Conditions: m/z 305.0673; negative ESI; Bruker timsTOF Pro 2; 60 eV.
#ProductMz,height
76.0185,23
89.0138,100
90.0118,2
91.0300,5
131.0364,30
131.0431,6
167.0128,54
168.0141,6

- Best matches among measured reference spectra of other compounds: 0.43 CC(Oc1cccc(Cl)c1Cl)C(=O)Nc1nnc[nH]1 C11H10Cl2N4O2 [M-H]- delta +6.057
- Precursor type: [M-H]-
- Neutral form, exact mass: 306.0744
- what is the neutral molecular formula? C11H11ClN8O
- Deduced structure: Cn1cnnc1CNC(=O)Nc1nc2cc(Cl)ccn2n1
